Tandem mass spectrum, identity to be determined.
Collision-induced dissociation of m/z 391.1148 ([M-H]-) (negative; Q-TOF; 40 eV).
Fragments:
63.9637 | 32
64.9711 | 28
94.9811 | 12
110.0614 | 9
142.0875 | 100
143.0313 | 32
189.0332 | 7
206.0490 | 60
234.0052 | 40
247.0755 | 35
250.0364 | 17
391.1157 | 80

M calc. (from [M-H]-): 391.1148 + 1.0073 = 392.1221 Da
Accurate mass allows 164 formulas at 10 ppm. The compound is C16H22F2N2O5S (+0.8 ppm, 6 rings plus double bonds).
Taking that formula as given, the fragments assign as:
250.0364 C9H10F2NO3S-, loss of C7H11NO2
247.0755 C9H15N2O4S-, loss of C7H6F2O
234.0052 C8H6F2NO3S-, loss of C8H15NO2
206.0490 C7H12NO4S-, loss of C9H9F2NO
143.0313 C7H5F2O-, loss of C9H16N2O4S
142.0875 C7H12NO2-, loss of C9H9F2NO3S
110.0614 C6H8NO-, loss of C10H13F2NO4S
64.9711 HO2S-, loss of C16H20F2N2O3
63.9637 O2S-, loss of C16H21F2N2O3
Explained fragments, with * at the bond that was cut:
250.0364 *S(=O)(=O)NC(C)c1ccc(OC(F)F)cc1
247.0755 *C(C)NS(=O)(=O)N1CCC(C(=O)OC)CC1
234.0052 *C(NS(*)(=O)=O)c1ccc(OC(F)F)cc1
206.0490 *S(=O)(=O)N1CCC(C(=O)OC)CC1
Structure: COC(=O)C1CCN(S(=O)(=O)NC(C)c2ccc(OC(F)F)cc2)CC1 (C16H22F2N2O5S).
